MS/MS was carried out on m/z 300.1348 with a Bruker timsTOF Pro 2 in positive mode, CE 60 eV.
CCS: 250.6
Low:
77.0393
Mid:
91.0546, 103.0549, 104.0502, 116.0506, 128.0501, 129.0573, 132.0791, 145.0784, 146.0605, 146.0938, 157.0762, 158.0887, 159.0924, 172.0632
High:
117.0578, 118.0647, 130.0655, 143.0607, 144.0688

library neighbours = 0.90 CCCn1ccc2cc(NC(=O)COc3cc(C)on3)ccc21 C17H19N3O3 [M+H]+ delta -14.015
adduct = [M+H]+
formula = C16H17N3O3
smiles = CCn1ccc2cc(NC(=O)COc3cc(C)on3)ccc21
